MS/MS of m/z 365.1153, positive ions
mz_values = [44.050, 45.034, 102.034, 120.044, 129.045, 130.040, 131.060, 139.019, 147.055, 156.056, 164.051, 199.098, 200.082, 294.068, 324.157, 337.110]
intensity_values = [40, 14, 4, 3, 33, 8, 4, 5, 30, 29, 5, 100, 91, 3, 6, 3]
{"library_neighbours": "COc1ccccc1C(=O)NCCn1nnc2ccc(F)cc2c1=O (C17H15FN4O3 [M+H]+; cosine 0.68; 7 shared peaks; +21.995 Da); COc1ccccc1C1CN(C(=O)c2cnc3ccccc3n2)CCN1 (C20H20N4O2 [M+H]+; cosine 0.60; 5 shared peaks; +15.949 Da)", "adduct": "[M+H]+", "formula": "C18H13FN6O2", "groups": "amide; benzene ring; aryl fluoride", "smiles": "O=C(NCCn1nnc2ccc(F)cc2c1=O)c1cnc2ccccc2n1", "instrument": "Orbitrap ID-X, MSn scans merged into one pseudo-MS2", "collision_energy": "merged NCE 15/20/40/60"}
